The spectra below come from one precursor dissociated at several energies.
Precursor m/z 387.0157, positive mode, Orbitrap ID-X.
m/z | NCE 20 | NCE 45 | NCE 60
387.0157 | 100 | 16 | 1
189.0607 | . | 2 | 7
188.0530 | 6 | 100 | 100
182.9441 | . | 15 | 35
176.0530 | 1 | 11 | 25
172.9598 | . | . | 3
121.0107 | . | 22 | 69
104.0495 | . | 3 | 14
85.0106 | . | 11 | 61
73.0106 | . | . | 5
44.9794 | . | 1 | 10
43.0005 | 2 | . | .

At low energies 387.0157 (C18H16BrN2OS+) dominates the spectrum; 188.0530 (C11H10NS+) does so at high energies.
Q: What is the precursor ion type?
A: [M+H]+
Q: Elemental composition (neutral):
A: C18H15BrN2OS
Q: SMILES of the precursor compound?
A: Cc1nc(-c2ccccc2)sc1CNC(=O)c1cccc(Br)c1
